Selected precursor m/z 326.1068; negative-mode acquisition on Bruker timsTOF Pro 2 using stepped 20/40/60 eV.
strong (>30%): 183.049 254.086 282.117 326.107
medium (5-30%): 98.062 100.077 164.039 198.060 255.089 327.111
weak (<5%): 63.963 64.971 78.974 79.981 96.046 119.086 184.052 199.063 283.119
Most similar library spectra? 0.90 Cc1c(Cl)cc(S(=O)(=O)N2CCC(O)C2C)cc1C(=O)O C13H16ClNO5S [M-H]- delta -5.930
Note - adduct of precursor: [M-H]-
What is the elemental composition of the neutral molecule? C15H21NO5S
Candidate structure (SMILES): CC(C)c1ccc(C(=O)O)cc1S(=O)(=O)N1CCC(O)C1C
What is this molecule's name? rac-3-{[(2R,3R)-3-hydroxy-2-methylpyrrolidin-1-yl]sulfonyl}-4-(propan-2-yl)benzoic acid
